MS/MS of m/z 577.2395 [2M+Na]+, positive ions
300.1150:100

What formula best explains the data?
C14H19N3OS
Product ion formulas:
300.1150 C14H19N3NaOS+
Instrument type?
Bruker timsTOF Pro 2
Collision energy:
20 eV
CCS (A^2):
234.2
